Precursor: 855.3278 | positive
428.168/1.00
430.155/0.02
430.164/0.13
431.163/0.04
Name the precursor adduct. [2M+H]+
How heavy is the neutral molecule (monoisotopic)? 427.1599
So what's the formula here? C19H29N3O4S2
Instrument: Bruker timsTOF Pro 2
Which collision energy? 20 eV
CCS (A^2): 283.9
